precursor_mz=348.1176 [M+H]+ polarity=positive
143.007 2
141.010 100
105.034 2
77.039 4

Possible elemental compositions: C16H20ClF2NO3 (+1.0 ppm), C12H21F3NO5P (-1.8 ppm), C12H13N9O4 (+3.7 ppm), C15H17F4N3S (+6.9 ppm), C12H16ClF2N7O (+8.7 ppm); 79 CHNOPSFCl formulas within 10 ppm. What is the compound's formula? C16H20ClF2NO3. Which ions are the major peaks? 141.010 C7H6ClO+. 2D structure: FC(F)Oc1ccc(CN2CCOC3(CCOCC3)C2)cc1Cl. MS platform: Bruker timsTOF Pro 2. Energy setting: 60 eV. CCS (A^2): 180.3.
